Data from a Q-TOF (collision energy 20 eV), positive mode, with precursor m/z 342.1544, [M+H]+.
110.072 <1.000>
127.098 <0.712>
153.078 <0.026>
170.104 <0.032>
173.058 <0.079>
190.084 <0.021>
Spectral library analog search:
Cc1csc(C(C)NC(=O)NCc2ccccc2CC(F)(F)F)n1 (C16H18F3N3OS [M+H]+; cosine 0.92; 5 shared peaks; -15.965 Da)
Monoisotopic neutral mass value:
341.1463
Give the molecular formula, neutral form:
C15H18F3N5O
Structure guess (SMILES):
CCn1ncc(CNC(=O)NC(C)c2ccccc2C(F)(F)F)n1
